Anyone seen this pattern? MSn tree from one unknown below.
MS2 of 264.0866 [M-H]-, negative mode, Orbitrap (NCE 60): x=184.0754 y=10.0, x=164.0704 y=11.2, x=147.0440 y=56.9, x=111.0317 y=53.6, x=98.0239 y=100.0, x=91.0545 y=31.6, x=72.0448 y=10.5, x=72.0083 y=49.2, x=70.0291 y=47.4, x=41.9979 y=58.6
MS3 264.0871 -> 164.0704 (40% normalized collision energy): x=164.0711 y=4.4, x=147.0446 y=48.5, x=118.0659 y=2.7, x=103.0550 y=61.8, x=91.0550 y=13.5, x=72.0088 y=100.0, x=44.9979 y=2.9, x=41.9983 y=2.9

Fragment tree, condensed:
C13H14NO5- -(C4H4O3)-> C9H10NO2-
Formula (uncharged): C13H15NO5. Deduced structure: O=C(O)CCC(=O)NC(Cc1ccccc1)C(=O)O. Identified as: Succinic acid L-phenylalanine.
